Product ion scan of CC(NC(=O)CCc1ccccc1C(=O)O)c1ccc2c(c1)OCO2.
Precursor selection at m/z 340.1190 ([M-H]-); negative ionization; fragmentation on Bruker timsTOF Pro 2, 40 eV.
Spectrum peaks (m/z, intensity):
+++ [above 30% of base peak]: 121.030 296.129 148.077 91.019 131.050 280.097 119.050 134.062 93.035
++ [5-30%]: 174.092 117.035 103.055
